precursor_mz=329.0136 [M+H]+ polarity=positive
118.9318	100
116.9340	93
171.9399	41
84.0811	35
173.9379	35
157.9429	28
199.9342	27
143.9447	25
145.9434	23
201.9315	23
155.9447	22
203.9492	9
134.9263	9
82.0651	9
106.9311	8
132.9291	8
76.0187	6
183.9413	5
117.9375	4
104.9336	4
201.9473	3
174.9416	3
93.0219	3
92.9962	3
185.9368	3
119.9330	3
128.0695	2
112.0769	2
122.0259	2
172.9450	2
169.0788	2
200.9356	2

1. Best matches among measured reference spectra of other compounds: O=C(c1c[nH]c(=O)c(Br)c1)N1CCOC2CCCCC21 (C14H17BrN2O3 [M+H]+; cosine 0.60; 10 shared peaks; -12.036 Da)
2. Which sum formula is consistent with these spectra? C12H13BrN2O4
3. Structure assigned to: 1-(5-bromo-6-oxo-1,6-dihydropyridine-3-carbonyl)-3-methylpyrrolidine-3-carboxylic acid
4. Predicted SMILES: CC1(C(=O)O)CCN(C(=O)c2c[nH]c(=O)c(Br)c2)C1
5. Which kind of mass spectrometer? Bruker timsTOF Pro 2
6. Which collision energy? 60 eV
7. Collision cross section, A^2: 164.8
